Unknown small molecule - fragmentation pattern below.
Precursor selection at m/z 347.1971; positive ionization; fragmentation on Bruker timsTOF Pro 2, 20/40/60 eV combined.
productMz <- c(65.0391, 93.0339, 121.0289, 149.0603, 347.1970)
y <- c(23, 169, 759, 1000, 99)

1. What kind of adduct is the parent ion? [M+H]+
2. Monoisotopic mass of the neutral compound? 346.1893
3. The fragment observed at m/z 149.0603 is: C9H9O2+
4. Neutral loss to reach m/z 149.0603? C10H18N2O2
5. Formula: C19H26N2O4
6. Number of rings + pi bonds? 8
7. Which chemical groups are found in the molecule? amide, benzene ring, piperidine
8. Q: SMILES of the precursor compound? C1COC(C(=O)NC2CCN(C(=O)c3ccc(OCC)cc3)CC2)C1
